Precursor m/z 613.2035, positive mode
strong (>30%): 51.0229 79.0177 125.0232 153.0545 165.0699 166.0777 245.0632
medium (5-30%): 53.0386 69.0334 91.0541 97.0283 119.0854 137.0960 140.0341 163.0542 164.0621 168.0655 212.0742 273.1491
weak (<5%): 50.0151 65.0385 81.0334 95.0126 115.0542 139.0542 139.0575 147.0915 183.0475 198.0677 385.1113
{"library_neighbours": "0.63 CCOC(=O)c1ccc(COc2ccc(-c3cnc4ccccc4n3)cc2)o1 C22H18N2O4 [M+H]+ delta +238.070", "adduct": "[M+NH4]+", "neutral_mass": "595.1698", "formula": "C31H33NO7S2", "precursor_ion": "C31H37N2O7S2+", "diagnostic_ions": "91.0541 = benzyl/tropylium", "class": "Benzene and substituted derivatives / Biphenyls and derivatives", "smiles": "CCOC(=O)c1ccc(CN(Cc2ccc(-c3cccc(S(C)(=O)=O)c3)cc2)S(=O)(=O)c2c(C)cc(C)cc2C)o1", "instrument": "Orbitrap ID-X, MSn scans merged into one pseudo-MS2", "collision_energy": "stepped or merged NCE 15/20/40/60"}
